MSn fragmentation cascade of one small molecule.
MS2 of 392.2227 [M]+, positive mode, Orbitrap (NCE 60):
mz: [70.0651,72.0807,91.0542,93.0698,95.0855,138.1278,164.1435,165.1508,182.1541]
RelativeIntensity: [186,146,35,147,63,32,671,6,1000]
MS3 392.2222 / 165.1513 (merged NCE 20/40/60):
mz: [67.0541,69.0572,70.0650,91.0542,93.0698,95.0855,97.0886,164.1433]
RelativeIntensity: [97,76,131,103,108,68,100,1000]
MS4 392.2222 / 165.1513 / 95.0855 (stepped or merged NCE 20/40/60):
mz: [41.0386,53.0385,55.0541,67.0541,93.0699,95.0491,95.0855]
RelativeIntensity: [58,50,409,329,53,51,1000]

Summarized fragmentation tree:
C25H30NO3+, minus C14H11O3 gives C11H19N+, minus C4H8N gives C7H11+
- Empirical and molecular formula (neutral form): C25H30NO3+
- What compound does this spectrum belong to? Trospium
- Tentative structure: O=C(OC1CC2CCC(C1)[N+]21CCCC1)C(O)(c1ccccc1)c1ccccc1
